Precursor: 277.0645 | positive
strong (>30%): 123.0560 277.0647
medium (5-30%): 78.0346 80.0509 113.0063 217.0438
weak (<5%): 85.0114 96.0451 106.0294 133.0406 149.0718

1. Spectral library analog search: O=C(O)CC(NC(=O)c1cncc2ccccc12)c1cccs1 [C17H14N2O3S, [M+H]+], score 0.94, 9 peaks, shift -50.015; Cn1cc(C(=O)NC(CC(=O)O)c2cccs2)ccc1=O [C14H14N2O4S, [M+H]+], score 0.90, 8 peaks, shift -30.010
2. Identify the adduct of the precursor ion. [M+H]+
3. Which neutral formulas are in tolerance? C13H12N2O3S (+1.3 ppm), C7H18Cl2N4OS (-2.2 ppm), C14H5FN6 (+4.5 ppm); 49 CHNOPSFCl formulas within 10 ppm
4. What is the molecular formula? C13H12N2O3S
5. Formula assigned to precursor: C13H13N2O3S+
6. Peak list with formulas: 217.0438 C11H9N2OS+, 149.0718 C8H9N2O+, 123.0560 C6H7N2O+, 106.0294 C6H4NO+, 85.0114 C4H5S+, 80.0509 C5H6N+, 78.0346 C5H4N+
7. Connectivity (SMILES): O=C(O)CC(NC(=O)c1cccnc1)c1cccs1
8. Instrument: Bruker timsTOF Pro 2
9. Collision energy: 20/40/60 eV combined
10. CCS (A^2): 167.2
